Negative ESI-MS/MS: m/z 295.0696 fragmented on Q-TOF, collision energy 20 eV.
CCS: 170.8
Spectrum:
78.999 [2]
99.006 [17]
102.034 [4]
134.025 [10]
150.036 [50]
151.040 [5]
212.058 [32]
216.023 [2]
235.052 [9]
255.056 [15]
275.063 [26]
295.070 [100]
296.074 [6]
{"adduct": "[M-H]-", "neutral_mass": "296.0773", "neutral_losses": "FH (hydrogen fluoride) to 275.063", "formula": "C14H11F3N2O2", "rdbe": "9", "smiles": "O=C(Nc1ccccc1OCC(F)(F)F)c1ccncc1"}
